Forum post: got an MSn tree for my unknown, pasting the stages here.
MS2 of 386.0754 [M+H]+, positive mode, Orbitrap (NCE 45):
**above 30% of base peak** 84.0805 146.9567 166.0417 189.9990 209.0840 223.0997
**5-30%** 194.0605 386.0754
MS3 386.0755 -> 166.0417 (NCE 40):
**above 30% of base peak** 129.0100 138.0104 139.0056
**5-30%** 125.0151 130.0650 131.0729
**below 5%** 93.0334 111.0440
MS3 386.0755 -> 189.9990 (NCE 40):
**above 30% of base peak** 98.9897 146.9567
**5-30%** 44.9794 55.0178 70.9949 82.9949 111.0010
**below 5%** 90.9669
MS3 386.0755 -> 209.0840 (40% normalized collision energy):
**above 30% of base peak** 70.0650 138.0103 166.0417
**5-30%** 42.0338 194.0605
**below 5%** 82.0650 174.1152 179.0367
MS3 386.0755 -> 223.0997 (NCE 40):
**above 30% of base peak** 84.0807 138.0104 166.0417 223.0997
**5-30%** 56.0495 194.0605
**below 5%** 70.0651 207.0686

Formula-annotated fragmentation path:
C16H21ClN3O2S2+ -(C7H12N2O2S2)-> C9H9ClN+
C16H21ClN3O2S2+ -(C10H13ClN2)-> C6H8NO2S2+
C16H21ClN3O2S2+ -(C5H7NO2S2)-> C11H14ClN2+
C16H21ClN3O2S2+ -(C4H5NO2S2)-> C12H16ClN2+
Which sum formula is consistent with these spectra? C16H20ClN3O2S2
Report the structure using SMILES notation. O=S(=O)(NCCN1CCN(c2ccc(Cl)cc2)CC1)c1cccs1
